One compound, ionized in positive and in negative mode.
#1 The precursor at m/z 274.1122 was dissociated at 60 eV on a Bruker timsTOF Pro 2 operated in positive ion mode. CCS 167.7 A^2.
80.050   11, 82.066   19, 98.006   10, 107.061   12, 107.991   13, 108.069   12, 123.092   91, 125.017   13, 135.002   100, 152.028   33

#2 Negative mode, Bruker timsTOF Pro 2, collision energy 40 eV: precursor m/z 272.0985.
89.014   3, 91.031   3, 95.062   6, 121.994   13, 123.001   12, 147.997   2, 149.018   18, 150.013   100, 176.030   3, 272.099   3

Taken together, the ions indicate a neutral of 273.1049 from 274.1122 as [M+H]+; 273.1058 from 272.0985 as [M-H]-.
Formula: C13H15N5S
Fragments: from the [M-H]- precursor, 176.030 C8H6N3S-; 150.013 C6H4N3S-; 149.018 C7H5N2S-; 95.062 C5H7N2-
Smiles: Cc1c(C(C)Nc2ncnc3sccc23)cnn1C
